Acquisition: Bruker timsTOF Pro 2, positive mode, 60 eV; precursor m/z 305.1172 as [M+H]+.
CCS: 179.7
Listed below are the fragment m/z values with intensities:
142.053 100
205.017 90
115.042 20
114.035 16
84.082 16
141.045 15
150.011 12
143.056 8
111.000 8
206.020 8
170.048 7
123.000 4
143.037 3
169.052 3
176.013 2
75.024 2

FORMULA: C15H17ClN4O
SMILES: NCC1CCCN1C(=O)c1ccn(-c2cccc(Cl)c2)n1
